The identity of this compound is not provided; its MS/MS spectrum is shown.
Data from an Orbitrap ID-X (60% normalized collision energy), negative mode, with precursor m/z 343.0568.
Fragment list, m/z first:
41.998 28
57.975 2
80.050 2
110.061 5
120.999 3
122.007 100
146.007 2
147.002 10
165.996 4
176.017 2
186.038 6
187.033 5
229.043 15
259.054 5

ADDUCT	[M-H]-
NEUTRAL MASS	344.0642
PRECURSOR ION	C14H13F2N2O4S-
FRAGMENTS	122.007 C6H4NS-; 110.061 C6H8NO-; 41.998 CNO-
DIAGNOSTIC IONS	41.998 = cyanate
FORMULA	C14H14F2N2O4S
RDBE	8
GROUPS	carboxylic acid; amide; thiophene
SMILES	O=C(NC1CCOCCC1(F)F)c1cc2sc(C(=O)O)cc2[nH]1
